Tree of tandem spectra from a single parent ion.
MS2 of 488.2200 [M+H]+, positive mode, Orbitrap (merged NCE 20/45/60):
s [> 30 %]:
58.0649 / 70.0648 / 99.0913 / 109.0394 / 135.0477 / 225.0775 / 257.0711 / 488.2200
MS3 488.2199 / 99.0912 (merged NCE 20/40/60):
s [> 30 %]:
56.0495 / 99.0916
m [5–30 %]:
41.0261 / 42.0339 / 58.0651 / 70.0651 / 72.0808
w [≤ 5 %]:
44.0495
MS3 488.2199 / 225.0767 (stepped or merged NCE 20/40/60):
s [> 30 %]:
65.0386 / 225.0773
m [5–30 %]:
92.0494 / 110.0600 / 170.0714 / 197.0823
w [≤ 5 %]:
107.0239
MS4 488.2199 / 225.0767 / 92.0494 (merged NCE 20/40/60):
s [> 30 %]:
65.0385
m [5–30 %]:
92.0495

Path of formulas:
C26H27FN7O2+, minus C21H16FN5O2 gives C5H11N2+
C26H27FN7O2+, minus C14H18FN3O gives C12H9N4O+, minus C6H3N3O gives C6H6N+
- Candidate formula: C26H26FN7O2
- Propose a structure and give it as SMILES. C=CC(=O)Nc1cccc(Oc2nc(Nc3ccc(N4CCN(C)CC4)c(F)c3)nc3[nH]ccc23)c1
- Identify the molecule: Avitinib
